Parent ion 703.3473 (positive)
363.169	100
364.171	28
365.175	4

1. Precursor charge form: [2M+Na]+
2. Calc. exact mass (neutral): 340.1787
3. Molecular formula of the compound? C20H24N2O3
4. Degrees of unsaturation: 10
5. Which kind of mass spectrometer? Bruker timsTOF Pro 2
6. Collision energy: stepped 20/40/60 eV
7. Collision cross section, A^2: 270.2
